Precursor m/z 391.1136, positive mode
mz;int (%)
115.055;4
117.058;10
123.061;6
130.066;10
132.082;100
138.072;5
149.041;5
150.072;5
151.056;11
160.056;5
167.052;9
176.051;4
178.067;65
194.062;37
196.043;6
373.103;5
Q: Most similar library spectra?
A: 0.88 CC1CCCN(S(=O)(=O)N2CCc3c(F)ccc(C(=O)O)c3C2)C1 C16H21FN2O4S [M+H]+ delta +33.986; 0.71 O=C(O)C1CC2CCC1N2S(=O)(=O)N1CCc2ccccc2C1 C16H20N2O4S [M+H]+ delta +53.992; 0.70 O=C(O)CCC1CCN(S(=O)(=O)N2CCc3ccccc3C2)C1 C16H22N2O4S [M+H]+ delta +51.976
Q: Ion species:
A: [M+H]+
Q: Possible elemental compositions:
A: C11H18N8O6S (-1.7 ppm), C15H19FN2O9 (-2.9 ppm), C19H19FN2O4S (+3.5 ppm), C10H23ClN6O6S (-6.4 ppm), C17H19ClN6OS (+8.6 ppm); 173 CHNOPSFCl formulas within 10 ppm
Q: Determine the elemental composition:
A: C19H19FN2O4S
Q: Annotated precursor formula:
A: C19H20FN2O4S+
Q: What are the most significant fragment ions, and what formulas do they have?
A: 373.103 C19H18FN2O3S+, 194.062 C10H9FNO2+, 178.067 C10H9FNO+, 151.056 C9H8FO+, 123.061 C8H8F+
Q: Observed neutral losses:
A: H2O (water) to 373.103
Q: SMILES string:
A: O=C(O)c1cc(F)cc2c1CN(S(=O)(=O)N1CCc3ccccc3C1)CC2
Q: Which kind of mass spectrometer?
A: Bruker timsTOF Pro 2
Q: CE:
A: 40 eV
